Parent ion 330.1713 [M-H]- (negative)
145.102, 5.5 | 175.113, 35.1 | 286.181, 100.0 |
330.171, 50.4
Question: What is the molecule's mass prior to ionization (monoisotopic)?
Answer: 331.1784
Question: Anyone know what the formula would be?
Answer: C19H25NO4
Question: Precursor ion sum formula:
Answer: C19H24NO4-
Question: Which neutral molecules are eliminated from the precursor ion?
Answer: CO2 (carbon dioxide) to 286.181
Question: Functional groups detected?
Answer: carboxylic acid; amide; benzene ring; pyrrolidine
Question: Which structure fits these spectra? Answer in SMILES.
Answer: Cc1ccccc1C1(C(=O)N2CCCC2CC(=O)O)CCOCC1
Question: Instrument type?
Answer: Bruker timsTOF Pro 2
Question: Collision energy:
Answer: 20 eV
Question: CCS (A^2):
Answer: 179.8
